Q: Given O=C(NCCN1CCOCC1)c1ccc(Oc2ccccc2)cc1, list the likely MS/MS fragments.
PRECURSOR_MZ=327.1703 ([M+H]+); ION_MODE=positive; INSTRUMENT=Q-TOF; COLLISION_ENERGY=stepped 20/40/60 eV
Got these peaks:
abundant (> 30 %):
327.1707,240.1026,197.0605,141.0704
less abundant (5–30 %):
115.0544
low abundance (≤ 5 %):
169.0649,114.0915
